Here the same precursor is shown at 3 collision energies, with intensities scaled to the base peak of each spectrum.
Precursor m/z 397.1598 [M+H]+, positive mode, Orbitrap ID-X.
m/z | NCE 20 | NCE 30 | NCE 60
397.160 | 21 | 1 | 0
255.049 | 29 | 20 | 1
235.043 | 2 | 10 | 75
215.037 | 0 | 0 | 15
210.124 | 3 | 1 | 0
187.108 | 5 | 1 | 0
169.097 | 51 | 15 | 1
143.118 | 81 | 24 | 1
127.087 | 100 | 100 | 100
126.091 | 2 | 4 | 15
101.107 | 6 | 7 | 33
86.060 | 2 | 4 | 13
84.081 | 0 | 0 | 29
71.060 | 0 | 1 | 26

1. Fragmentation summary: 255.049 C10H6F3N4O+; 235.043 C10H5F2N4O+; 215.037 C10H4FN4O+; 169.097 C8H13N2O2+; 143.118 C7H15N2O+; 127.087 C6H11N2O+; 126.091 C7H12NO+; 101.107 C5H13N2+
2. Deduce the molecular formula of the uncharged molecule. C17H19F3N6O2
3. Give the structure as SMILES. CC(=O)N1CCN(C(=O)Nc2ccn(-c3ncccc3C(F)(F)F)n2)C(C)C1
